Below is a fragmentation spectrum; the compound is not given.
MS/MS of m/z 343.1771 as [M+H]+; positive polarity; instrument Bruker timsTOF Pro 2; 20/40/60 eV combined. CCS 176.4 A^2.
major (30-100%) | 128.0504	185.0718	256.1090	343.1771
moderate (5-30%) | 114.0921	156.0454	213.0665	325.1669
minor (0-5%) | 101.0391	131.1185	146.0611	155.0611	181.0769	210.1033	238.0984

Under [M+H]+, neutral M equals 343.1771 - 1.0073 = 342.1698 Da.
Tolerance 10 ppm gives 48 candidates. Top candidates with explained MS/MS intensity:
C11H22N10OS -0.2 ppm, 65%
C9H24FN8O3P +1.5 ppm, 99%
C18H22N4O3 +1.8 ppm, 100%
C11H19FN10O2 +6.4 ppm, 70%
Parsimony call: C18H22N4O3 (+1.8 ppm, RDBE 10) beats C9H24FN8O3P, which covers the fragments equally but needs more heteroatom kinds.
Which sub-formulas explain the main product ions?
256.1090 C14H14N3O2+, loss of morpholine (C4H9NO)
185.0718 C11H9N2O+, loss of C7H14N2O2
156.0454 C10H6NO+, loss of C8H17N3O2
128.0504 C9H6N+, loss of C9H17N3O3
114.0921 C6H12NO+, loss of C12H11N3O2
Here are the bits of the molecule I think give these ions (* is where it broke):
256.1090 *CCNC(=O)CNC(=O)c1nccc2ccccc12
185.0718 *CNC(=O)c1nccc2ccccc12
156.0454 *C(=O)c1nccc2ccccc12
128.0504 *c1nccc2ccccc12
The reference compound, O=C(CNC(=O)c1nccc2ccccc12)NCCN1CCOCC1, has the formula C18H22N4O3.
